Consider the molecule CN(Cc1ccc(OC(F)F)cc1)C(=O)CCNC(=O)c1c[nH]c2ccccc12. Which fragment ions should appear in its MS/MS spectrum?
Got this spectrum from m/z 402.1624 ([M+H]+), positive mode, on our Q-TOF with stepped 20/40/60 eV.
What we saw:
89.039 2 C7H5+
107.050 29 C7H7O+
116.050 11 C8H6N+
144.045 100
157.047 66 C8H7F2O+
188.089 2 C9H12F2NO+
215.082 34
242.099 6 C12H14F2NO2+
259.126 57 C12H17F2N2O2+
402.163 11 C21H22F2N3O3+
